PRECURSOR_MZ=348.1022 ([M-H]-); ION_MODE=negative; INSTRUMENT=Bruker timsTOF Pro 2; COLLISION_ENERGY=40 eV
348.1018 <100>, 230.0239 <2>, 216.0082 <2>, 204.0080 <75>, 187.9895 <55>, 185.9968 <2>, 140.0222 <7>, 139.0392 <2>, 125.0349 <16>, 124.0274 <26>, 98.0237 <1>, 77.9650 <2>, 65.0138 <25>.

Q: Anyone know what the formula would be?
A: C16H19N3O4S
Q: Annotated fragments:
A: 204.0080 C5H6N3O4S-, 187.9895 C5H4N2O4S-, 125.0349 C5H5N2O2-, 124.0274 C5H4N2O2-, 65.0138 C3HN2-
Q: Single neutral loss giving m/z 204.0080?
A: C11H12
Q: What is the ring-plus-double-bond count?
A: 9
Q: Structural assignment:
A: COC(=O)c1cc(S(=O)(=O)N2CCCC(c3ccccc3)C2)[nH]n1
